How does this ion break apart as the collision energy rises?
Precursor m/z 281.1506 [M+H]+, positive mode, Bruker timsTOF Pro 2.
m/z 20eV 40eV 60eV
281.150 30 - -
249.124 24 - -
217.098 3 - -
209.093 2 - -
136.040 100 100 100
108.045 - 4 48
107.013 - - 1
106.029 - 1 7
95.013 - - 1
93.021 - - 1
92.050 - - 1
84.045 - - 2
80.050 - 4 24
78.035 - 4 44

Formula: C14H20N2O4
Smiles: COCC1CC(OC)CN1C(=O)c1cccn(C)c1=O
